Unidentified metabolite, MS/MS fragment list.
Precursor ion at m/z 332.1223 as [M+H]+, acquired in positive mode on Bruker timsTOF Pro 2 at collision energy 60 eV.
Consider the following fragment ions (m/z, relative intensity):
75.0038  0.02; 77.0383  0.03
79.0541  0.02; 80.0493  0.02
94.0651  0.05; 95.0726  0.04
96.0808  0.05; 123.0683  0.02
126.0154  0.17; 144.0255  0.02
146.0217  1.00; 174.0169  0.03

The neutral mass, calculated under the [M+H]+ assumption, is 332.1223 - 1.0073 = 331.1150 Da.
Elemental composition C14H16F3N3O3 (+2.0 ppm, RDBE 7), picked from 57 formulas within 10 ppm.
Assign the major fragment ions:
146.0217 C6H3F3N+, loss of C8H14N2O3
126.0154 C6H2F2N+, loss of C8H15FN2O3
96.0808 C6H10N+, loss of C8H7F3N2O3
95.0726 C6H9N+, loss of C8H8F3N2O3
94.0651 C6H8N+, loss of C8H9F3N2O3
Fragment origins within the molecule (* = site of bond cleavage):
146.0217 *c1cccc(C(F)(F)F)n1
The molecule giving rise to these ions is NC(=O)CC1(O)CCCN(C(=O)c2cccc(C(F)(F)F)n2)C1 (C14H16F3N3O3).
